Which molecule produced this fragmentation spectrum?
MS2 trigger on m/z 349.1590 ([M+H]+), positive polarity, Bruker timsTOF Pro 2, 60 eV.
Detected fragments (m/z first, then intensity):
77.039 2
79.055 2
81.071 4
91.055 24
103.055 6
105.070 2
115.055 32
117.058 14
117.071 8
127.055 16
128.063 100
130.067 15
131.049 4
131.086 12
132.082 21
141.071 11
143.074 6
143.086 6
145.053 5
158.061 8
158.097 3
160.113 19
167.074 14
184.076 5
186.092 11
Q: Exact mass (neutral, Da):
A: 348.1508
Q: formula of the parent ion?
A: C18H25N2O3S+
Q: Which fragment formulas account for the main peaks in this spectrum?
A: 160.113 C11H14N+; 132.082 C9H10N+; 128.063 C10H8+; 127.055 C10H7+; 115.055 C9H7+
Q: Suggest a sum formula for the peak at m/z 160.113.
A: C11H14N+
Q: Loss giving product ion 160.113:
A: C7H11NO3S
Q: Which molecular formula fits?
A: C18H24N2O3S
Q: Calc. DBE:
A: 8
Q: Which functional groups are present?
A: urea; benzene ring
Q: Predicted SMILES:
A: O=C(NCC1CCS(=O)(=O)CC1)N1CCC=C(c2ccccc2)C1
